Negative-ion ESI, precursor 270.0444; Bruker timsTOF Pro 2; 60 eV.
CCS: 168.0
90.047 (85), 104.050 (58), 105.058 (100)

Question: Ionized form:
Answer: [M-H]-
Question: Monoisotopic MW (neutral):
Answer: 271.0514
Question: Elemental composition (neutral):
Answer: C11H13NO5S
Question: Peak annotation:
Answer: 90.047 C7H6-
Question: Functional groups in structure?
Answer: ester; amide; sulfone; methoxy; benzene ring
Question: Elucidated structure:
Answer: CNC(=O)CS(=O)(=O)c1ccc(C(=O)OC)cc1
